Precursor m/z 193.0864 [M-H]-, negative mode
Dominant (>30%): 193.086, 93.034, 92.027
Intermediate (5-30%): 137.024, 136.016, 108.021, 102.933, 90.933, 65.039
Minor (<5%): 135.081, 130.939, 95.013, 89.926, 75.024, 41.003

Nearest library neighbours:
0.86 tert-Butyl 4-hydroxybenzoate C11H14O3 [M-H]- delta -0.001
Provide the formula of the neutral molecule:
C11H14O3
Fragment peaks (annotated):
136.016 C7H4O3-; 93.034 C6H5O-; 92.027 C6H4O-
Number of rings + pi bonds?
5
What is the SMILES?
CCCCOC(=O)c1ccc(O)cc1
Record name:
Butyl 4-hydroxybenzoate
Instrument:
Orbitrap ID-X, MSn scans merged into one pseudo-MS2
Energy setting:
merged NCE 20/30/40/60
